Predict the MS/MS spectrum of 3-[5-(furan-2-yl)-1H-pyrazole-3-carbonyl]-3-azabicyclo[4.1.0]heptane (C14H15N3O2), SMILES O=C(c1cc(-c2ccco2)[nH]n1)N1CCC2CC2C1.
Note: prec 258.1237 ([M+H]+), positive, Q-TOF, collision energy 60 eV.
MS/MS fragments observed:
* 106.0296	100
* 161.0353	47 C8H5N2O2+
* 77.0402	37 C6H5+
* 78.0349	24 C5H4N+
* 133.0402	10 C7H5N2O+
* 79.0553	5 C6H7+
* 81.0345	3 C5H5O+
